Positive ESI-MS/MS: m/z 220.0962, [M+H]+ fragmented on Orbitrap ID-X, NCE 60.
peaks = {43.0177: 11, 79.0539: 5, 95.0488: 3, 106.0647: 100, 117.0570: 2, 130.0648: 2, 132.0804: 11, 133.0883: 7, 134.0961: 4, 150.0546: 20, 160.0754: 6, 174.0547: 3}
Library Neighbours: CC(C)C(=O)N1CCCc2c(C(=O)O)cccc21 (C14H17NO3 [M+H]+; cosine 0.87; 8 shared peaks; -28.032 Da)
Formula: C12H13NO3
Groups: carboxylic acid, amide, benzene ring
Smiles: CC(=O)N1CCCc2cc(C(=O)O)ccc21
